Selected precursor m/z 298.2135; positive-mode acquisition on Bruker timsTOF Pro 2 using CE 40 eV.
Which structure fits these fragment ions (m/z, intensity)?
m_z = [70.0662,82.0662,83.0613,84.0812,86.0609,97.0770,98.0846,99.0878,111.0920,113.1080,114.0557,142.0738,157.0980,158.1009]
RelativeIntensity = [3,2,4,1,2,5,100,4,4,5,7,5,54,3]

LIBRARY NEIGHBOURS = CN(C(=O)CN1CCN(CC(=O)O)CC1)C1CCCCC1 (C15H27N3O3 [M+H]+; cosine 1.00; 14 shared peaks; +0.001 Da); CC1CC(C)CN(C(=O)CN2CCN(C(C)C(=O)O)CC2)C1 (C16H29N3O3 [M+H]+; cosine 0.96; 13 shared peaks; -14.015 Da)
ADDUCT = [M+H]+
FORMULA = C15H27N3O3
PRECURSOR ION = C15H28N3O3+
GROUPS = carboxylic acid, amide, tertiary amine, piperidine, piperazine
SMILES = CC1CC(C)CN(C(=O)CN2CCN(CC(=O)O)CC2)C1
